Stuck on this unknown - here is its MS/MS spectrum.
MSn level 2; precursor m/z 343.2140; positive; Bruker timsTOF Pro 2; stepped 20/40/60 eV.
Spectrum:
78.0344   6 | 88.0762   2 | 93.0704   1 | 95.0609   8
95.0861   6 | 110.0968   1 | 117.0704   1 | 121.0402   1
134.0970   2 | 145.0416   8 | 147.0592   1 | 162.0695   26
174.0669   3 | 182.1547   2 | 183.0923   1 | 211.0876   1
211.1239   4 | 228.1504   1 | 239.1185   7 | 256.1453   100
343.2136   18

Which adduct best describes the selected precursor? [M+H]+. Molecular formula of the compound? C19H26N4O2. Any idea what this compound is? 2-({[1-(morpholin-4-yl)cyclohexyl]methyl}amino)-4H-pyrido[1,2-a]pyrimidin-4-one. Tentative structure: O=c1cc(NCC2(N3CCOCC3)CCCCC2)nc2ccccn12.
